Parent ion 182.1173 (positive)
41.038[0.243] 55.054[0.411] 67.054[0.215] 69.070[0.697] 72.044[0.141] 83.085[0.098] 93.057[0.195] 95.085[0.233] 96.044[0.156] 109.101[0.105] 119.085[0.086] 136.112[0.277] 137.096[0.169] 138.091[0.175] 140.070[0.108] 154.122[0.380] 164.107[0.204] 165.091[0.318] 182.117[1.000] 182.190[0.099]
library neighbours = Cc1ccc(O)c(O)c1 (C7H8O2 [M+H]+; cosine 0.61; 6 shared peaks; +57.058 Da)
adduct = [M+H-H2O]+
formula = C10H17NO3
precursor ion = C10H16NO2+
fragments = 165.091 C10H13O2+; 154.122 C9H16NO+; 136.112 C9H14N+; 69.070 C5H9+; 55.054 C4H7+
groups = carboxylic acid; lactam
smiles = C1(=O)CC(C(=O)O)CC(CC(C)C)N1
instrument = Orbitrap ID-X, MSn scans merged into one pseudo-MS2
collision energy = stepped or merged NCE 20/30/40/60
